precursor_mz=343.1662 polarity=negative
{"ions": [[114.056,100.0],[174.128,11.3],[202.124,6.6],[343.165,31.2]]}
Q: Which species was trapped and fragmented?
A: [M-H]-
Q: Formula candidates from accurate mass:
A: C19H24N2O4 (-0.4 ppm), C12H30ClN4O3P (-2.7 ppm), C13H26F2N2O6 (-7.0 ppm); 52 CHNOPSFCl formulas within 10 ppm
Q: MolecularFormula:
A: C19H24N2O4
Q: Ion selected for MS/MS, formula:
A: C19H23N2O4-
Q: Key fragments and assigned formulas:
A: 202.124 C13H16NO-, 174.128 C12H16N-, 114.056 C5H8NO2-
Q: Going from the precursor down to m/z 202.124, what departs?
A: C6H7NO3
Q: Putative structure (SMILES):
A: CC(C)c1ccc(N2CCC(C(=O)N3CCC(C(=O)O)C3)C2=O)cc1
Q: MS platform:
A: Bruker timsTOF Pro 2
Q: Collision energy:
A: stepped 20/40/60 eV
Q: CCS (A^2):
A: 206.1
